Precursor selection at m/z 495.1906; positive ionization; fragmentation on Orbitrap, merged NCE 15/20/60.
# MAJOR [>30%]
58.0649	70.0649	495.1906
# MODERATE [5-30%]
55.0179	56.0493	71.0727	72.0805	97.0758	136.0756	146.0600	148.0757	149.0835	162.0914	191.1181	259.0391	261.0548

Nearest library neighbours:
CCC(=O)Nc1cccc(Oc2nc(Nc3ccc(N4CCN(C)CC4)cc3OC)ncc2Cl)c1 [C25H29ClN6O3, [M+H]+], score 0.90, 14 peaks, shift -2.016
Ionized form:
[M+H]+
Neutral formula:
C25H27ClN6O3
Give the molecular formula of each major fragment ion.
70.0649 C4H8N+; 58.0649 C3H8N+; 55.0179 C3H3O+
What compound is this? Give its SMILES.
C=CC(=O)Nc1cccc(Oc2nc(Nc3ccc(N4CCN(C)CC4)cc3OC)ncc2Cl)c1
